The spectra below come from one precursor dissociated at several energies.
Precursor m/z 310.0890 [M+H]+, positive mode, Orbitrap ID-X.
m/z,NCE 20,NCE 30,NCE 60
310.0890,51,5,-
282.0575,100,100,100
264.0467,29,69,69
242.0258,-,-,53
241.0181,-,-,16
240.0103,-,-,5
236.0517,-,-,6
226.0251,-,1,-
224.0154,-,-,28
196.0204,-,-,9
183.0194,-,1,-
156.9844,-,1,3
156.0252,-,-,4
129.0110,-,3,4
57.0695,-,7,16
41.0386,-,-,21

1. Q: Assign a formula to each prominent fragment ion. 282.0575 C13H10F2NO4+, 264.0467 C13H8F2NO3+, 241.0181 C10H5F2NO4+, 224.0154 C10H4F2NO3+, 41.0386 C3H5+
2. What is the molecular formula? C15H13F2NO4
3. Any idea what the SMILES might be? O1CC(C)n2cc(C(=O)OCC)c(=O)c3cc(F)c(F)c1c32
